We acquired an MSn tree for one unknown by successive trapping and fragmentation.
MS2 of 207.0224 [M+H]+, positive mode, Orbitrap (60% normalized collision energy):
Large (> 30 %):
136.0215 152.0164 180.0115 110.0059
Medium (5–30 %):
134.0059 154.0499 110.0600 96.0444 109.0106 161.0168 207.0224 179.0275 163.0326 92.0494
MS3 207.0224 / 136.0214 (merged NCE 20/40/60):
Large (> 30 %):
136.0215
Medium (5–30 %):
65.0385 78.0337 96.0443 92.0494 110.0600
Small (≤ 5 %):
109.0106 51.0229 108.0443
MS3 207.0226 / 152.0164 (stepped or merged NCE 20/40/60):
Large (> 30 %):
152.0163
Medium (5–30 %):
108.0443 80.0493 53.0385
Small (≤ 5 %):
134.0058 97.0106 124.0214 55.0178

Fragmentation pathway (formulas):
C9H7N2O2S+, minus C2HNO gives C7H6NOS+
FORMULA: C9H6N2O2S
SMILES: O=C(O)c1ccc(-c2cscn2)nc1
